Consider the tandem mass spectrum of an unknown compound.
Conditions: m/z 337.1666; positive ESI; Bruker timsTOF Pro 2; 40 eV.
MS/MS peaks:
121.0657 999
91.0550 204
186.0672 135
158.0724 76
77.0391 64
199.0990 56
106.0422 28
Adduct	[M+H]+
Neutral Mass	336.1586
Precursor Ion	C19H21N4O2+
Fragments	199.0990 C11H11N4+; 186.0672 C10H8N3O+; 158.0724 C9H8N3+; 121.0657 C8H9O+; 91.0550 C7H7+; 77.0391 C6H5+
Diagnostic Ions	91.0550 = benzyl/tropylium; 77.0391 = phenyl
Formula	C19H20N4O2
Rdbe	12
Groups	amide; methoxy; benzene ring
Smiles	c1cc(C(=O)N(C)Cc2cccc(OC)c2)ccc1-c1ncn(C)n1
